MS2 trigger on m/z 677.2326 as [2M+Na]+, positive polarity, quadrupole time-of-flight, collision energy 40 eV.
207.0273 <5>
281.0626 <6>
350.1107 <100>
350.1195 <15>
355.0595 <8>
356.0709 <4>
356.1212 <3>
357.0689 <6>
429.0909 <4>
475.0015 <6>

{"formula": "C17H17N3O4"}
